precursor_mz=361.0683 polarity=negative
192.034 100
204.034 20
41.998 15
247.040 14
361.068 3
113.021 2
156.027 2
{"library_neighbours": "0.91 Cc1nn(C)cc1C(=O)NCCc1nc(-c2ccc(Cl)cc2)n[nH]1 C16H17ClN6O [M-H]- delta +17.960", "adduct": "[M-H]-", "formula": "C17H13ClF2N4O", "precursor_ion": "C17H12ClF2N4O-", "fragments": "247.040 C11H8ClN4O-; 204.034 C10H7ClN3-; 192.034 C9H7ClN3-; 41.998 CNO-", "diagnostic_ions": "41.998 = cyanate", "smiles": "O=C(NCCc1nc(-c2ccc(Cl)cc2)n[nH]1)c1cc(F)cc(F)c1", "instrument": "Orbitrap ID-X", "collision_energy": "45% (normalized)"}
